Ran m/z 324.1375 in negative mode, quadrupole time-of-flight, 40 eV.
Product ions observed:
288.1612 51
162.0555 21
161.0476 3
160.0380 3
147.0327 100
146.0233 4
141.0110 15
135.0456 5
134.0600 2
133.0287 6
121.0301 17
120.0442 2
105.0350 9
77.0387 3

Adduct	[M-H]-
Formula	C17H24ClNO3
Smiles	CC(O)(CNC(=O)Cc1ccc(O)cc1Cl)C1CCCCC1
